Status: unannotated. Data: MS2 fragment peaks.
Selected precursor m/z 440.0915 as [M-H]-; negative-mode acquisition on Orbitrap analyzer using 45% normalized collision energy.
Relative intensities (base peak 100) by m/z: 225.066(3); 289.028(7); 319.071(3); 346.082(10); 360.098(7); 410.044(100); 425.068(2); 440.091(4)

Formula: C21H19N3O6S
Smiles: COc1ccc(OC)c(NS(=O)(=O)c2ccc3c(c2)C(=O)N(C)c2ncccc2O3)c1
